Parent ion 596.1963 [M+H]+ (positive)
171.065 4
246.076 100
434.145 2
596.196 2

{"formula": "C27H33NO14", "class": "Carbohydrates and carbohydrate conjugates", "name": "Haplosidine", "smiles": "COc1c2ccoc2nc2c(OC)c(OC3OC(C)C(O)C(OC4OC(CO)C(O)C(O)C4O)C3OC(C)=O)ccc12", "instrument": "Orbitrap ID-X", "collision_energy": "20% (normalized)"}
